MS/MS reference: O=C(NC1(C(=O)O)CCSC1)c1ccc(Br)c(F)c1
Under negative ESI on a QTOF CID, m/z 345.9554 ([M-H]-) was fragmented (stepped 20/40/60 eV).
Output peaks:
255.9775;100
78.9183;24
172.9405;22
345.9548;13
214.9512;11
240.9542;6
301.9661;5
CCS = 167.5
